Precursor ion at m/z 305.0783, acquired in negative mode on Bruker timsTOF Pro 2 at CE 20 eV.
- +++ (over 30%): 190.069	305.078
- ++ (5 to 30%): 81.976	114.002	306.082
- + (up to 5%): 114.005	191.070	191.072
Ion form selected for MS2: [M-H]-. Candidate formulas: C7H20ClN4O5P (-1.3 ppm), C12H16F2N2O3S (+2.0 ppm), C12H19O7P (-4.1 ppm), C7H19FN4O4S2 (+7.8 ppm); 65 CHNOPSFCl formulas within 10 ppm. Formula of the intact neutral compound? C12H16F2N2O3S. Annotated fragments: 190.069 C8H10F2NO2-, 114.002 C4H4NOS-, 81.976 C3NS-. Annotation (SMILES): C1(F)(F)CCC(O)(CNC(=O)c2cc(OC)ns2)CC1.
